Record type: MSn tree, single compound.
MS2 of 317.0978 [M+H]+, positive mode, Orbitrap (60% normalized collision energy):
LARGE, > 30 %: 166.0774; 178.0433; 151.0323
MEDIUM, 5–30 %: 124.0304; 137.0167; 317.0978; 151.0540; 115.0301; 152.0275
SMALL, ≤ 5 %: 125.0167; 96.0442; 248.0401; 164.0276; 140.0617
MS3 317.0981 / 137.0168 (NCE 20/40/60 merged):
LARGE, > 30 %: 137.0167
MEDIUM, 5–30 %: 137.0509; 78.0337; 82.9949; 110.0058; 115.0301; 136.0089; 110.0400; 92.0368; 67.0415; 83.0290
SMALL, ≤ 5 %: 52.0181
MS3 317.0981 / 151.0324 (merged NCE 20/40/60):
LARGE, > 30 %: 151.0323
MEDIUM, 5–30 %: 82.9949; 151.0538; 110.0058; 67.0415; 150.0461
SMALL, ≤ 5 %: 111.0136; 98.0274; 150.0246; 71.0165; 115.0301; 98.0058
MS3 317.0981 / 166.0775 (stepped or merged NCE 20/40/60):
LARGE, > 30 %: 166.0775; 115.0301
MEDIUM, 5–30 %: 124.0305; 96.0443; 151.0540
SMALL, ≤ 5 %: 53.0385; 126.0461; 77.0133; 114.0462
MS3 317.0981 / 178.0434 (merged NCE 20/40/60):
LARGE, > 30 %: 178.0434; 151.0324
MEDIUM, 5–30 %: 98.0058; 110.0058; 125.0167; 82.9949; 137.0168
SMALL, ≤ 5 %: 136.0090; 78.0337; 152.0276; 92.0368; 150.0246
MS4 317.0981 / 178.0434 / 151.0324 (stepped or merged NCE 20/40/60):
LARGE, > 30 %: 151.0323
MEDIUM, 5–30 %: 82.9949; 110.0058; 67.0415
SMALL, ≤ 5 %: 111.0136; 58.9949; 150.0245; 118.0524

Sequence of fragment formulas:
C14H14FN6S+, minus C8H9FN4 gives C6H5N2S+
C14H14FN6S+, minus C6H5N3S gives C8H9FN3+
C14H14FN6S+, minus C6H6FN3 gives C8H8N3S+, minus CHN gives C7H7N2S+
Molecular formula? C14H13FN6S. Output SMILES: Fc1cnc(N2CCN(c3nc4cnccc4s3)CC2)nc1.
